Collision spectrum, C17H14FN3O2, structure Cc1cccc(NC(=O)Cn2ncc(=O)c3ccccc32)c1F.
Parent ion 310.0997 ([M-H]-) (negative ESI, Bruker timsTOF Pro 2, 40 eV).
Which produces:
102.0348 371
124.0574 83
129.0462 292
130.0295 49
131.0614 105
132.0458 76
145.0409 999
157.0411 50
Collision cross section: 173.7
